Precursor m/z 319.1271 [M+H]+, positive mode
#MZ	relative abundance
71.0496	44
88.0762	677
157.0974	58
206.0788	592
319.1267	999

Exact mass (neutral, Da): 318.1191. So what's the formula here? C14H17F3N2O3. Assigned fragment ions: 206.0788 C9H11F3NO+; 157.0974 C7H13N2O2+; 88.0762 C4H10NO+; 71.0496 C4H7O+. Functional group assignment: urea; benzene ring; trifluoromethyl. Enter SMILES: O=C(NCCOc1ccc(C(F)(F)F)cc1)NC1CCOC1. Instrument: Bruker timsTOF Pro 2. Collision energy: 20 eV. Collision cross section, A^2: 172.9.
